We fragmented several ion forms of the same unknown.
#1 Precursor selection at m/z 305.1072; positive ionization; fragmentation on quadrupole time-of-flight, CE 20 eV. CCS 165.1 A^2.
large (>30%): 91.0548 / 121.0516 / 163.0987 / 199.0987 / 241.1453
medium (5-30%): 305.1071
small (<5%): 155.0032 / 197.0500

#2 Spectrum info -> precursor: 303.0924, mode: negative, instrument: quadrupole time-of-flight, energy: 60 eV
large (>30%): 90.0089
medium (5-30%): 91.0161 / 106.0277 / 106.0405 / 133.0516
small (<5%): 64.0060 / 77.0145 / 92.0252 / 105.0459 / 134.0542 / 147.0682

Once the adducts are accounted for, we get 304.0999 from 305.1072 as [M+H]+; 304.0997 from 303.0924 as [M-H]-.
formula: C14H16N4O2S
fragments: from the [M-H]- precursor, 133.0516 C6H5N4-, 105.0459 C6H5N2-, 90.0089 C4N3-
smiles: CC(C)n1cc(C#N)c(NS(=O)(=O)Cc2ccccc2)n1
